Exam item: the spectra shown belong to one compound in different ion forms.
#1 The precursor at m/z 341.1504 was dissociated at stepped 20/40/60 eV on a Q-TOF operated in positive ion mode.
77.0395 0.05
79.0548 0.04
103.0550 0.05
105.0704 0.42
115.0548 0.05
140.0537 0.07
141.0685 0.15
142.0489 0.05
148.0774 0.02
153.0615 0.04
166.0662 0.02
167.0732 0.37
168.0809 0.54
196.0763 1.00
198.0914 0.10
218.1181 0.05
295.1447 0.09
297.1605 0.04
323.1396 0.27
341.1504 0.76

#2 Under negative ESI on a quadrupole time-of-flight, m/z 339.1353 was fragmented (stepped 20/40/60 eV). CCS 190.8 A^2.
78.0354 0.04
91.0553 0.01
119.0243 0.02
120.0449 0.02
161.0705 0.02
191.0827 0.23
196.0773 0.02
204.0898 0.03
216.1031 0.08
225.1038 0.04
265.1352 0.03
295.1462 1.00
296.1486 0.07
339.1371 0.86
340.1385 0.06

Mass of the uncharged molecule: 340.1431 from 341.1504 as [M+H]+, 340.1426 from 339.1353 as [M-H]-.
FORMULA: C19H20N2O4
FRAGMENTS: from the [M+H]+ precursor, 323.1396 C19H19N2O3+, 168.0809 C12H10N+, 167.0732 C12H9N+, 141.0685 C11H9+, 105.0704 C8H9+
SMILES: O=C(O)c1ccc(C(=O)N(CCc2ccccc2)C2CCOC2)cn1
